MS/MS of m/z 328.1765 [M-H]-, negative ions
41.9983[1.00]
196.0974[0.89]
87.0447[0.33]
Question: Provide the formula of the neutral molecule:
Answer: C16H27NO6
Question: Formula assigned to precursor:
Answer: C16H26NO6-
Question: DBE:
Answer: 4
Question: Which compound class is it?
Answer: Organic acids and derivatives > Carboxylic acids and derivatives > Amino acids, peptides, and analogues
Question: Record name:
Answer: Gabapentin enacarbil
Question: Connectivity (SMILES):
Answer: CC(OC(=O)NCC1(CC(=O)O)CCCCC1)OC(=O)C(C)C
Question: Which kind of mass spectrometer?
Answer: Orbitrap ID-X, MSn scans merged into one pseudo-MS2
Question: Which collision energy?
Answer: stepped or merged NCE 15/20/40/60
